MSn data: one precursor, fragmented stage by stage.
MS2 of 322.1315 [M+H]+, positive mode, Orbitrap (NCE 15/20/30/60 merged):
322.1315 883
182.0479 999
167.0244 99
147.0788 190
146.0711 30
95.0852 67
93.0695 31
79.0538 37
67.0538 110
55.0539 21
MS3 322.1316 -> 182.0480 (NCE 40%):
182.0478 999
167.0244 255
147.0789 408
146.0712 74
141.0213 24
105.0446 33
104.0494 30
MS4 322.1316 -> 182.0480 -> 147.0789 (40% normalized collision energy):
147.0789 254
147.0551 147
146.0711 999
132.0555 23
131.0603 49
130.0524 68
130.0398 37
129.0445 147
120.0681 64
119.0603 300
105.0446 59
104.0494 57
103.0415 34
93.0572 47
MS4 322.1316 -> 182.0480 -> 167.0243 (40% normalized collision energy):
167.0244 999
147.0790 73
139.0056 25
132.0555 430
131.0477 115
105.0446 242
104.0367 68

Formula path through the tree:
C16H21ClN3O2+ -(C8H12O2)-> C8H9ClN3+ -(Cl)-> C8H9N3+
C16H21ClN3O2+ -(C8H12O2)-> C8H9ClN3+ -(CH3)-> C7H6ClN3+
{"formula": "C16H20ClN3O2", "smiles": "Cn1c(NC(=O)CCC2CCOCC2)nc2c(Cl)cccc21"}
